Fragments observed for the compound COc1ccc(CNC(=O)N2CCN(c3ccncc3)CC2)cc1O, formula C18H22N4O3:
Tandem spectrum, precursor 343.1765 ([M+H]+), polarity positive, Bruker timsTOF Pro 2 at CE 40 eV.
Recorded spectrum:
large (30-100%): 164.119
medium (5-30%): 107.061 121.076 137.060 328.154 343.177
small (0-5%): 93.058 108.068 123.044 133.076 134.084 163.110
CCS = 171.4
